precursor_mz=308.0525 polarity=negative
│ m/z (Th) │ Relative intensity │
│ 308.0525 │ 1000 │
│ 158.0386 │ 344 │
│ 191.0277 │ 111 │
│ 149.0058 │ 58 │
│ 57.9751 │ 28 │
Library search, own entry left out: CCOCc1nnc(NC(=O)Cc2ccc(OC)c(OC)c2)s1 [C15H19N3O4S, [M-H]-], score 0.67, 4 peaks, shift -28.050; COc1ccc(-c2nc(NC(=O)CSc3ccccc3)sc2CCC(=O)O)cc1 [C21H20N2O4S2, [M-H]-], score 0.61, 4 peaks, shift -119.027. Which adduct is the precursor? [M-H]-. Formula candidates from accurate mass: C9H15ClF3NO5 (+2.2 ppm), C13H15N3O2S2 (-2.6 ppm), C8H18F2NO5PS (-4.4 ppm); 34 CHNOPSFCl formulas within 5 ppm. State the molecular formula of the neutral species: C13H15N3O2S2. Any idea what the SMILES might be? CCOCc1nnc(NC(=O)CSc2ccccc2)s1. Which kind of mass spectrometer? Orbitrap ID-X. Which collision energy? NCE 20.
